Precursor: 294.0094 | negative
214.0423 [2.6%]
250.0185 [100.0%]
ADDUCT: [M-H]-
NEUTRAL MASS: 295.0167
FORMULA: C14H11Cl2NO2
CLASS: Halobenzenes
SMILES: O=C(O)Cc1ccccc1Nc1c(Cl)cccc1Cl
NAME: diclofenac
INSTRUMENT: Orbitrap ID-X
COLLISION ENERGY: NCE 20
